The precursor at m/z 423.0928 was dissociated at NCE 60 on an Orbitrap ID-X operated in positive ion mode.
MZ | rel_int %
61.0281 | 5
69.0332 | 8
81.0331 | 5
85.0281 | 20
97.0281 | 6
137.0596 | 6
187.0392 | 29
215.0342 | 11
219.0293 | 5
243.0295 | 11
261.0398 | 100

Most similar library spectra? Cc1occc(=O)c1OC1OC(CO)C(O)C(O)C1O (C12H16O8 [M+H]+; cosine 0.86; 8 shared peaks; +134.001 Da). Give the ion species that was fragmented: [M+H]+. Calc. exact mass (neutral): 422.0849. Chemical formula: C19H18O11. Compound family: 1-benzopyrans. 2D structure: O=c1c2c(O)cc(OC3OC(CO)C(O)C(O)C3O)cc2oc2c(O)ccc(O)c12.
